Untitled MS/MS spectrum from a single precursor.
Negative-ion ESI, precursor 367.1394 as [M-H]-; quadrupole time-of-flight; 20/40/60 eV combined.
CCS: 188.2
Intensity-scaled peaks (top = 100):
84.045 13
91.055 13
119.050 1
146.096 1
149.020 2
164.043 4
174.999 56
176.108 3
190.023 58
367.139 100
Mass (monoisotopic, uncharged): 368.1460
Precursor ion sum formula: C17H18F3N4O2-
Formula: C17H19F3N4O2
Structure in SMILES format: C(c1ccccc1)C1CN(C(=O)Nc2cn(C)nc2C(F)(F)F)CCO1
What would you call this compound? 2-benzyl-N-[1-methyl-3-(trifluoromethyl)-1H-pyrazol-4-yl]morpholine-4-carboxamide
